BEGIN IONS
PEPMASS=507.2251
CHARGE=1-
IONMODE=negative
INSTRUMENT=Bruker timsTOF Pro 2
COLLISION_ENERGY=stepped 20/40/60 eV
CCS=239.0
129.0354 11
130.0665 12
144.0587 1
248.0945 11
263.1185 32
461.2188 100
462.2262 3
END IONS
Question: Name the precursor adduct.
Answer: [M+HCOO]-
Question: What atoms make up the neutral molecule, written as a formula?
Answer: C26H30N4O4
Question: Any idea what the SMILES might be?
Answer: c1cc(-c2nn(Cc3ccccc3)cc2C(=O)NC2CCN(C(=O)OCC)CC2)ccc1OC
Question: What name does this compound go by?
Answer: ethyl 4-[1-benzyl-3-(4-methoxyphenyl)-1H-pyrazole-4-amido]piperidine-1-carboxylate
